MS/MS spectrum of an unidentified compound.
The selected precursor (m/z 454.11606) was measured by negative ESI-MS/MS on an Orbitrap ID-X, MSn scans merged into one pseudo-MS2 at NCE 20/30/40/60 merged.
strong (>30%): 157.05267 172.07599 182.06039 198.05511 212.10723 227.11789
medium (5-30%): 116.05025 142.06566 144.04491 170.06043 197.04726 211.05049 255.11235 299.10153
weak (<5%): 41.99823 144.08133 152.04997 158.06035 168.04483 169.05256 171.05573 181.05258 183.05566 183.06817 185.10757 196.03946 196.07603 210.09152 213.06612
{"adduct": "[M-H]-", "formula": "C23H22ClN3O5", "smiles": "CCC(NC(=O)C(Cc1cc(=O)[nH]c2ccccc12)NC(=O)c1ccc(Cl)cc1)C(=O)O"}
